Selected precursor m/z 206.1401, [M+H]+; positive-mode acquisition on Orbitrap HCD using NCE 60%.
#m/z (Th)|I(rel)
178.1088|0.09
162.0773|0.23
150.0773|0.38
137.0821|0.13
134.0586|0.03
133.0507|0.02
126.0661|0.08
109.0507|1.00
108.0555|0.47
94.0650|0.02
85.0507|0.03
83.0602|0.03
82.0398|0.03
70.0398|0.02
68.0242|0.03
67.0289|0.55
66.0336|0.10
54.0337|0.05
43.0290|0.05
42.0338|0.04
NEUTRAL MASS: 205.1327
NEUTRAL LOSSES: C2H4 (ethylene) to 178.1088
FORMULA: C10H15N5
RDBE: 6
GROUPS: aniline nitrogen; pyrimidine
NAME: trapidil
SMILES: CCN(CC)c1cc(C)nc2ncnn12
